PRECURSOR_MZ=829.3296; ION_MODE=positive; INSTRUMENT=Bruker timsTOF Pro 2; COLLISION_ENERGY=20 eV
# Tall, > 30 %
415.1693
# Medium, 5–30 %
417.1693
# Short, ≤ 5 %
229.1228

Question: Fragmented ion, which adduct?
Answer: [2M+H]+
Question: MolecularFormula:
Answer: C22H26N2O4S
Question: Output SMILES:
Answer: c1cc(S(N)(=O)=O)ccc1CNC(=O)C1CC12CCOc1ccc(C(C)C)cc12
